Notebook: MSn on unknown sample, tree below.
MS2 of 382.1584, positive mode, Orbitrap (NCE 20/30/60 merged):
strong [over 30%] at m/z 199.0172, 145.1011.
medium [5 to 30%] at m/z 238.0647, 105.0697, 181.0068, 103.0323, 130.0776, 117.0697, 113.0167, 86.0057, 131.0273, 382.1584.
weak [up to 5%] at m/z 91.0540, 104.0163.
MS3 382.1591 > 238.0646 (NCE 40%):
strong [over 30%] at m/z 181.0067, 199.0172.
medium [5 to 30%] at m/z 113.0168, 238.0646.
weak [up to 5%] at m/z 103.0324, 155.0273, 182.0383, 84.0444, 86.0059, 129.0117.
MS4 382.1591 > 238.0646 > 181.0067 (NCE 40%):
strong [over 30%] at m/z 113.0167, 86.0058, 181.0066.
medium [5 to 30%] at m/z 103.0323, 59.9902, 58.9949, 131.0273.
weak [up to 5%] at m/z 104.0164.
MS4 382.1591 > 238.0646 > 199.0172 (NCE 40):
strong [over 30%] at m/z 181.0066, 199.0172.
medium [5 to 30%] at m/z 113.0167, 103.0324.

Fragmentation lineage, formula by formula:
C21H24N3O2S+ -(C11H12)-> C10H12N3O2S+ -(C3H7N)-> C7H5N2O2S+
- Adduct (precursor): [M+H]+
- From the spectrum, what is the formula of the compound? C21H23N3O2S
- Putative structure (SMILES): Cc1ccccc1C1CC(N(C(=O)c2cnc3n(c2=O)CCS3)C2CC2)C1
- Proper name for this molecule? N-cyclopropyl-N-[3-(2-methylphenyl)cyclobutyl]-5-oxo-2H,3H,5H-[1,3]thiazolo[3,2-a]pyrimidine-6-carboxamide
